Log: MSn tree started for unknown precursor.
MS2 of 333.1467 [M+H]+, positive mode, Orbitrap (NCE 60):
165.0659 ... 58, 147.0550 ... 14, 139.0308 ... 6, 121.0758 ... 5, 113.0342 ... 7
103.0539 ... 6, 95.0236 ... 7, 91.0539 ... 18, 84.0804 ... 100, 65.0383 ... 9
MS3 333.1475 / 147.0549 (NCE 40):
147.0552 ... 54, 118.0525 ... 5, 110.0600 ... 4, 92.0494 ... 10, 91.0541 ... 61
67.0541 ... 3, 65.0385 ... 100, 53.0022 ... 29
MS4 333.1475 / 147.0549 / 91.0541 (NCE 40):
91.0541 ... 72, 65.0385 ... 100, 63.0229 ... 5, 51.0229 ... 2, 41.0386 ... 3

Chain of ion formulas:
C17H22ClN4O+, minus C9H15ClN2 gives C8H7N2O+, minus CN2O gives C7H7+
1. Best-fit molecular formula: C17H21ClN4O
2. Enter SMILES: CN1CCCC1c1cc(C(=O)NCCc2ccc(Cl)cc2)n[nH]1
